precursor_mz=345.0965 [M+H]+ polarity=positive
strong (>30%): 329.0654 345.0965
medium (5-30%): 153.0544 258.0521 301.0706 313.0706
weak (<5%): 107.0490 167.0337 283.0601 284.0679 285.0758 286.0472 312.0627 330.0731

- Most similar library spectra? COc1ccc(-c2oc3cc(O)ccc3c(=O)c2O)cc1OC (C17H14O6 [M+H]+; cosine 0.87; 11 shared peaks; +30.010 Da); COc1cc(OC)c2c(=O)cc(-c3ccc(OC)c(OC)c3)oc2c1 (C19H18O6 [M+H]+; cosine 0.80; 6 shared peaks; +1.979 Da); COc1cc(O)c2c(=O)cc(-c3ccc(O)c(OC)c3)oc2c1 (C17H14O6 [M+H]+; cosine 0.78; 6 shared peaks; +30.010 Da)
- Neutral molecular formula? C18H16O7
- Fragmentation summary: 330.0731 C17H14O7+, 329.0654 C17H13O7+, 313.0706 C17H13O6+, 312.0627 C17H12O6+, 301.0706 C16H13O6+, 284.0679 C16H12O5+, 283.0601 C16H11O5+, 167.0337 C8H7O4+
- What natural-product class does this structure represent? Shikimates and Phenylpropanoids > Flavonoids
- SMILES: COc1cc(O)c2c(=O)c(O)c(-c3ccc(OC)c(OC)c3)oc2c1
- Chemical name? Quercetin 3',4',7-trimethyl ether
- Which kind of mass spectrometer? Orbitrap ID-X, MSn scans merged into one pseudo-MS2
- Which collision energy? stepped or merged NCE 20/40/45/60
